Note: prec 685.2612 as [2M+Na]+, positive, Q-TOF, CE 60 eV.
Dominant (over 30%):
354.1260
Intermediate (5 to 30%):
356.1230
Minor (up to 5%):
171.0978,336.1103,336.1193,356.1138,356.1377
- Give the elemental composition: C17H21N3O2S
